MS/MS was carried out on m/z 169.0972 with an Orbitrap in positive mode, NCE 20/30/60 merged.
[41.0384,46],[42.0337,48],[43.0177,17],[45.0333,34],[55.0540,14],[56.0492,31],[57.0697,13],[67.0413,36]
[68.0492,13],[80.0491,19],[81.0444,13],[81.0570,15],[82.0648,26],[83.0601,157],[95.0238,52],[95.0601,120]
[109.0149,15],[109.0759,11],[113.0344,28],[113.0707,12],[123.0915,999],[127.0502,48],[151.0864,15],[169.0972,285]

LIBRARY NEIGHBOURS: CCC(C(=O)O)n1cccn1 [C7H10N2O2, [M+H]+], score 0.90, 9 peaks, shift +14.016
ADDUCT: [M+H]+
CANDIDATE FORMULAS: C8H12N2O2 (+0.3 ppm)
FORMULA: C8H12N2O2
FRAGMENTS: 123.0915 C7H11N2+, 95.0601 C5H7N2+, 83.0601 C4H7N2+
GROUPS: carboxylic acid; pyrazole
SMILES: CCC(C(=O)O)n1nccc1C
